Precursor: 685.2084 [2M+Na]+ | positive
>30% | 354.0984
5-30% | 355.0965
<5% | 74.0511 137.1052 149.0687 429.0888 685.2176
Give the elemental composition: C17H18ClN3O2. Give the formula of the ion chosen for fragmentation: C34H36Cl2N6NaO4+. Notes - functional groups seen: amide, benzene ring, furan, pyrazole, aryl chloride. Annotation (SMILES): CC(C)C(NC(=O)c1c(Cl)oc2ccccc12)c1cnn(C)c1. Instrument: Bruker timsTOF Pro 2. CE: stepped 20/40/60 eV. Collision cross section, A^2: 239.5.
